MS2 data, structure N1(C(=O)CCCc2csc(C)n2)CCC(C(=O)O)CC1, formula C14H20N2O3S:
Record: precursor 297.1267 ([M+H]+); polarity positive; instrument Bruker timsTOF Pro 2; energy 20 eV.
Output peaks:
M/Z	Relative intensity	annotation
130.087	37	C6H12NO2+
140.054	58	C7H10NS+
168.049	1000	C8H10NOS+
297.127	662	C14H21N2O3S+
